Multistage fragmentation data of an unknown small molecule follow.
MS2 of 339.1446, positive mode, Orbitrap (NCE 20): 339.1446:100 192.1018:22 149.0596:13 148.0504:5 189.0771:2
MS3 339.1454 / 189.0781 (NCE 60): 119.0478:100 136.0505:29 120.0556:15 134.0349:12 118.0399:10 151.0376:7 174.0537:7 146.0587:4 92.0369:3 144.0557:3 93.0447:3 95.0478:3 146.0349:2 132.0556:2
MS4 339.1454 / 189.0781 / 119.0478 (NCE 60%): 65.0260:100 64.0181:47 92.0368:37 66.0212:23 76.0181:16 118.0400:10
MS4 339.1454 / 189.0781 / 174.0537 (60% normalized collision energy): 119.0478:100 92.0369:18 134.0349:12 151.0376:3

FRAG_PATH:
C18H19N4O3+, minus C9H10O2 gives C9H9N4O+, minus C3H4NO gives C6H5N3+
C18H19N4O3+, minus C9H10O2 gives C9H9N4O+, minus CH3 gives C8H6N4O+
{"adduct": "[M+H]+", "formula": "C18H18N4O3", "smiles": "CCN(Cc1ccc2c(c1)OCCO2)C(=O)c1cnc2nc[nH]c2c1"}
